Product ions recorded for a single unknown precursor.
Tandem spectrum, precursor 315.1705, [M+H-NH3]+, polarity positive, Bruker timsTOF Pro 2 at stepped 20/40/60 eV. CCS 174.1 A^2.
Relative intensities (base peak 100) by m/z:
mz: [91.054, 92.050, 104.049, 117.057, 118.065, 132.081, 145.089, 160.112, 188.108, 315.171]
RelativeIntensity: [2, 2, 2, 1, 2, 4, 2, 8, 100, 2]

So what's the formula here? C18H25N3O3
Identify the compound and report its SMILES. COC1CC(C(N)=O)N(C(=O)c2ccc(N3CCCCC3)cc2)C1
